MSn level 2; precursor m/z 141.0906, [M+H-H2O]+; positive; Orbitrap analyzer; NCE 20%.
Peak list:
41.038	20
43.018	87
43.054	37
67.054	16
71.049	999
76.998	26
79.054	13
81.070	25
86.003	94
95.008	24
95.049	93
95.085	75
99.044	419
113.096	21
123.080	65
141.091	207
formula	C8H14O3
groups	carboxylic acid
smiles	CC(CC1CCCO1)C(=O)O
